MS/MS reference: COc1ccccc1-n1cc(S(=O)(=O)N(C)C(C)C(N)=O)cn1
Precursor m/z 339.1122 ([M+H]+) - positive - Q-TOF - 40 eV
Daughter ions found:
dominant, above 30% of base peak	115.0545,134.0606,173.0715,237.0333
intermediate, 5-30%	91.0543,120.0448,121.0523,175.0868
